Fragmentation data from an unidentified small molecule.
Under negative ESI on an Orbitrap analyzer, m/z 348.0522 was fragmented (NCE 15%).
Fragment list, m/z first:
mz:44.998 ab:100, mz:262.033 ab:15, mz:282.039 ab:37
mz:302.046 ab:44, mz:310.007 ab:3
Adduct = [M+HCOO]-
Formula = C13H12F3NO2S
Smiles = O=C(CCC(F)(F)F)NCc1cc(-c2ccco2)cs1
